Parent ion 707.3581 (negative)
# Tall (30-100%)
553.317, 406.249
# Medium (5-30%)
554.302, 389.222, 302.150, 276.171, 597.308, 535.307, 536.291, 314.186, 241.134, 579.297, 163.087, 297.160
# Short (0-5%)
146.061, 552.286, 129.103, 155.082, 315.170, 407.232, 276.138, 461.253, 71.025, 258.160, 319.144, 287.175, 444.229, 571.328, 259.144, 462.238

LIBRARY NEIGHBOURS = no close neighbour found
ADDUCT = [M+Cl]-
FORMULA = C39H52N4O6
FRAGMENTS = 597.308 C35H41N4O5-, 579.297 C35H39N4O4-, 554.302 C34H40N3O4-, 406.249 C25H32N3O2-, 276.171 C15H22N3O2-, 241.134 C15H17N2O-, 163.087 C9H11N2O-, 146.061 C9H8NO-
SMILES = CC(C)CC(NC(=O)C(Cc1ccccc1)CC(O)C(Cc1ccccc1)NC(=O)OC(C)(C)C)C(=O)NC(Cc1ccccc1)C(N)=O
INSTRUMENT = Orbitrap ID-X
COLLISION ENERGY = 30% (normalized)
